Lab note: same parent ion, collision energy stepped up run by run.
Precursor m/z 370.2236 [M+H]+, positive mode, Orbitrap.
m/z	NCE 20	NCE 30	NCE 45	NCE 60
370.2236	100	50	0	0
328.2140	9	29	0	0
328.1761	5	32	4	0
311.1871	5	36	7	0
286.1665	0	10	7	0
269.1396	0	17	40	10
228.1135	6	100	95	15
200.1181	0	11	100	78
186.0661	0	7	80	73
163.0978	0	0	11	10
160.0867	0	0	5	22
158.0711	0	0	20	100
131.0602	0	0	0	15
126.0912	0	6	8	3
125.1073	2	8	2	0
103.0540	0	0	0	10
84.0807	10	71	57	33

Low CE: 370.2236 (C20H28N5O2+) most intense. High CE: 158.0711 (C9H8N3+) most intense.
Question: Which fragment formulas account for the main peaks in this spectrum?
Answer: 328.2140 C18H26N5O+, 328.1761 C17H22N5O2+, 311.1871 C18H23N4O+, 269.1396 C15H17N4O+, 228.1135 C13H14N3O+, 200.1181 C12H14N3+, 186.0661 C10H8N3O+, 160.0867 C9H10N3+
Question: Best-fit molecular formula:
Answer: C20H27N5O2
Question: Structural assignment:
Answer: CC(=O)NC1CCCN(C(=O)c2cc(C3CC3)nc3c2cnn3C(C)C)C1
